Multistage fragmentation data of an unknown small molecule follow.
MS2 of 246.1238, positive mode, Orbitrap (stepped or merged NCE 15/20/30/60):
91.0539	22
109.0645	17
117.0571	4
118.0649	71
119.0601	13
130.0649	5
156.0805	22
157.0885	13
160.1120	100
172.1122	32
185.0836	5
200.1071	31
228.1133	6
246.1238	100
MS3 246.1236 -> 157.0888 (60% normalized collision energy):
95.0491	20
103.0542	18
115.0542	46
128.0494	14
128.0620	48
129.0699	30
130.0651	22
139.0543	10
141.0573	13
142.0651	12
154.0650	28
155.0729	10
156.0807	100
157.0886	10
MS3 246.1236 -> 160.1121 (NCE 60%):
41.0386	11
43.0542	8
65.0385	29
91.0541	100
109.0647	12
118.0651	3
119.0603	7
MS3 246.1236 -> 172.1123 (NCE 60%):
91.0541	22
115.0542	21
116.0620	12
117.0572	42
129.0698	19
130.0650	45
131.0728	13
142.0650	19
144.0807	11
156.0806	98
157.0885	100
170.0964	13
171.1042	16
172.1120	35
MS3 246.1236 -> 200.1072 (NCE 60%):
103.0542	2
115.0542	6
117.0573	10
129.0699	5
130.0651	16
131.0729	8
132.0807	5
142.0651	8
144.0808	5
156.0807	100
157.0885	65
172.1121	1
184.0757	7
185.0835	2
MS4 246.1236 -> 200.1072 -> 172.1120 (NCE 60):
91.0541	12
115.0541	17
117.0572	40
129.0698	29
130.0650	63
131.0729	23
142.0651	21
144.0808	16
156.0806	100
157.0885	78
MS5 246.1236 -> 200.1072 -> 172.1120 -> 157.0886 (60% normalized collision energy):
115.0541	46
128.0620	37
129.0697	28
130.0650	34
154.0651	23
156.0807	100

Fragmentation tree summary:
C13H16N3O2+ -(H2N2O)-> C13H14NO+ -(CO)-> C12H14N+ -(CH3)-> C11H11N+
1. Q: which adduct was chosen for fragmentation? [M+H]+
2. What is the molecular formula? C13H15N3O2
3. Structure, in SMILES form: Cc1ccc(-n2nnc(C(=O)O)c2C(C)C)cc1
